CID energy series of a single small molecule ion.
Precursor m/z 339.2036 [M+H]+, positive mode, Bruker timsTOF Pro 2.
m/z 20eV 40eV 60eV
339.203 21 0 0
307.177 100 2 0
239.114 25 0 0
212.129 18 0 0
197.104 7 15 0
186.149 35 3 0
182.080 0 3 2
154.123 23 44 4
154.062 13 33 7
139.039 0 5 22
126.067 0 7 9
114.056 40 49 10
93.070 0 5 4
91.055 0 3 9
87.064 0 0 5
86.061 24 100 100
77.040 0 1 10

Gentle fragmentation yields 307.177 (C15H23N4O3+) as the main ion, while stronger fragmentation makes 86.061 (C4H8NO+) the main ion.
{"fragments": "307.177 C15H23N4O3+, 239.114 C10H15N4O3+, 212.129 C11H18NO3+, 197.104 C8H13N4O2+, 186.149 C10H20NO2+, 154.123 C9H16NO+, 154.062 C6H8N3O2+, 114.056 C5H8NO2+", "formula": "C16H26N4O4", "smiles": "C1OCCN(C(=O)Nc2cn(C)nc2OC)C1C1CCCC1OC"}
